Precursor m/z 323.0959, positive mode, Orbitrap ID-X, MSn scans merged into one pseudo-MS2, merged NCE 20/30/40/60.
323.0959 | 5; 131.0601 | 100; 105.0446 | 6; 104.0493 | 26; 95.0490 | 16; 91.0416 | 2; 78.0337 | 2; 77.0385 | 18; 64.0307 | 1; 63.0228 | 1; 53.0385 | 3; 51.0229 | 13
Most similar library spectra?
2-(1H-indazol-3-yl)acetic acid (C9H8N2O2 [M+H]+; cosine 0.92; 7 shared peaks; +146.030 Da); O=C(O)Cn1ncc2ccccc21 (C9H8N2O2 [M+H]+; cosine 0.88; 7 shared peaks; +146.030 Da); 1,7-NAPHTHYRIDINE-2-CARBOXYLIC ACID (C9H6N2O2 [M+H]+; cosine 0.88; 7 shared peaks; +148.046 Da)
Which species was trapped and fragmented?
[M+H]+
Formula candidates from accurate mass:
C17H14N4OS (-0.6 ppm), C12H14F4N4S (+3.4 ppm), C11H16ClF5N2O (+4.6 ppm), C18H15N2O2P (+4.7 ppm); 34 CHNOPSFCl formulas within 5 ppm
What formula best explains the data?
C17H14N4OS
Any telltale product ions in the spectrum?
77.0385 = phenyl
Putative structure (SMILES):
Cn1c(SCc2nc3ccccc3[nH]2)nc(=O)c2ccccc21
